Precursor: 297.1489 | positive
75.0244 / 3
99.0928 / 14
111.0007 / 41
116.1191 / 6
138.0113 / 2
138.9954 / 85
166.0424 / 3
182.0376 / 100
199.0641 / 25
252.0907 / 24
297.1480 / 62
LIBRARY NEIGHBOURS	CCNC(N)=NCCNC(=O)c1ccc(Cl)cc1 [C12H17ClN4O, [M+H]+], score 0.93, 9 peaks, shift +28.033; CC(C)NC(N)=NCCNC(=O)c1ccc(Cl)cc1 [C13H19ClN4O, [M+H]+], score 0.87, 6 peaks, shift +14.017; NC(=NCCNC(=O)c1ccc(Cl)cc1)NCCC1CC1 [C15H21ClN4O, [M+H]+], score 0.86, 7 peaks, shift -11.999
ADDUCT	[M+H]+
NEUTRAL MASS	296.1404
CANDIDATE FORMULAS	C14H21ClN4O (+4.2 ppm), C14H29ClS2 (+5.8 ppm), C13H22F2O5 (-6.4 ppm), C13H25ClO5 (+8.7 ppm), C12H25O6P (+9.3 ppm); 29 CHNOPSFCl formulas within 10 ppm
FORMULA	C14H21ClN4O
PRECURSOR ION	C14H22ClN4O+
NEUTRAL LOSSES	C2H7N (dimethylamine or ethylamine) to 252.0907
SMILES	N(CCNC(=O)c1ccc(Cl)cc1)=C(NCC)NCC
INSTRUMENT	Bruker timsTOF Pro 2
COLLISION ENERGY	stepped 20/40/60 eV
CCS	175.7
